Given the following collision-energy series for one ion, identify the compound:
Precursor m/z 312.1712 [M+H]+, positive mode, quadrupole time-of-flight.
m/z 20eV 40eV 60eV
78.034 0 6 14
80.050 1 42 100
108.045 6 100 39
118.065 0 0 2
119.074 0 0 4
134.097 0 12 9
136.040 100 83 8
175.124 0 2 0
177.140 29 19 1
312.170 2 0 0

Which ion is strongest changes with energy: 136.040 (C7H6NO2+) at the low end, 80.050 (C5H6N+) at the high end.
- Base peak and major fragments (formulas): 177.140 C11H17N2+; 136.040 C7H6NO2+; 134.097 C9H12N+; 108.045 C6H6NO+; 80.050 C5H6N+; 78.034 C5H4N+
- What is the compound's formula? C18H21N3O2
- Structure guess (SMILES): Cc1ccccc1N1CCN(C(=O)Cn2ccccc2=O)CC1
